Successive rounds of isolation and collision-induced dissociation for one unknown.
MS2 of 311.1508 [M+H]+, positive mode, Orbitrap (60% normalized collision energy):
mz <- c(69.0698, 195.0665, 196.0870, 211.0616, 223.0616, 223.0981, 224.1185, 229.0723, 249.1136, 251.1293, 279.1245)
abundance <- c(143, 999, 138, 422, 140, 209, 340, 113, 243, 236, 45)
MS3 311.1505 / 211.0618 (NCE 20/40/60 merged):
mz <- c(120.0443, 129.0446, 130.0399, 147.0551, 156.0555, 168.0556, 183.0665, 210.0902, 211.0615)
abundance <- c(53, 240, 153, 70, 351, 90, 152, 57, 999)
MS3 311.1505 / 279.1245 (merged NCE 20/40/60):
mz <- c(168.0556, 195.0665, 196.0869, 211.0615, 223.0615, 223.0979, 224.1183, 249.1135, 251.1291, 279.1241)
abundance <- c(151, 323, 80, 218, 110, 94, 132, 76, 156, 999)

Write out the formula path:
C17H19N4O2+, minus C6H12O gives C11H7N4O+
C17H19N4O2+, minus CH4O gives C16H15N4O+
Formula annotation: C17H18N4O2
Proposed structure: COC(=O)C(C#N)c1nc2ccccc2nc1N1CCCCC1
